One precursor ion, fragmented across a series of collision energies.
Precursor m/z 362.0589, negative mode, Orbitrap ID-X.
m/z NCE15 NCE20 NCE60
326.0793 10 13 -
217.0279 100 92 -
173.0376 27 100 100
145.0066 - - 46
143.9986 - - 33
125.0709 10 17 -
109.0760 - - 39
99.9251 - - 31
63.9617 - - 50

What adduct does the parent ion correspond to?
[M+Cl]-
Elemental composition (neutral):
C13H17N3O5S
In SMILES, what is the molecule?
CCN1C=C(C(=O)OCc2c(C)noc2C)C(C)=NS1(=O)=O
Give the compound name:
(3,5-DIMETHYL-4-ISOXAZOLYL)METHYL 2-ETHYL-5-METHYL-2H-1,2,6-THIADIAZINE-4-CARBOXYLATE 1,1-DIOXIDE
